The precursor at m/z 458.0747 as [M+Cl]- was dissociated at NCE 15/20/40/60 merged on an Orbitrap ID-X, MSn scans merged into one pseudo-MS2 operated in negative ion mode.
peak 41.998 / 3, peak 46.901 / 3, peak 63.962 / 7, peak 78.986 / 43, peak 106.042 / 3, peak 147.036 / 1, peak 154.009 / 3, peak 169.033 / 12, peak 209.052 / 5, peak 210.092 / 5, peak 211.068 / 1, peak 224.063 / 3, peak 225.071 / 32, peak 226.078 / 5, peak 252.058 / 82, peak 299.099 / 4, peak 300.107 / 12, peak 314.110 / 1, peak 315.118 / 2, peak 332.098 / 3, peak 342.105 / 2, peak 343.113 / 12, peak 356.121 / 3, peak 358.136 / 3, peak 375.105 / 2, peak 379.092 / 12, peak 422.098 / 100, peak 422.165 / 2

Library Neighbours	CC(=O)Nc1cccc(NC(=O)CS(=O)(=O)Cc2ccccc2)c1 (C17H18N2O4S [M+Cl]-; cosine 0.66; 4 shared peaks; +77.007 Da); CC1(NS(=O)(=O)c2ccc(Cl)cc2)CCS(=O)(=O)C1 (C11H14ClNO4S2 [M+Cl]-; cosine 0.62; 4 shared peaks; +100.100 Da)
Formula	C22H18FN3O3S
Fragments	422.098 C22H17FN3O3S-; 343.113 C21H14FN3O-; 252.058 C14H7FN3O-; 169.033 C8H9O2S-; 78.986 CH3O2S-
Diagnostic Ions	41.998 = cyanate
Smiles	Cc1ccc(S(C)(=O)=O)cc1C(=O)Nc1ccc(-c2nc3c(F)cccc3[nH]2)cc1
